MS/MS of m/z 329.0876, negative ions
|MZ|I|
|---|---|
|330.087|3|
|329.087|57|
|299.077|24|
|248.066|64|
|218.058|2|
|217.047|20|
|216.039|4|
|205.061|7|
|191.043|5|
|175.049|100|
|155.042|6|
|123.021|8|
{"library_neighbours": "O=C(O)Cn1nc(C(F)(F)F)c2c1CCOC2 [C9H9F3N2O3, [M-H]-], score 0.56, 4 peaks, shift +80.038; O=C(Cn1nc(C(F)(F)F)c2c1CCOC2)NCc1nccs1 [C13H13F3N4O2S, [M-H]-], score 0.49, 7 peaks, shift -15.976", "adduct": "[M-H]-", "formula": "C13H13F3N4O3", "fragments": "299.077 C12H10F3N4O2-, 248.066 C9H9F3N3O2-, 175.049 C7H6F3N2-", "neutral_losses": "CH2O (formaldehyde) to 299.077", "smiles": "O=C(Cn1nc(C(F)(F)F)c2c1CCOC2)NCc1cocn1", "instrument": "Bruker timsTOF Pro 2", "collision_energy": "20 eV", "ccs": "170.1"}
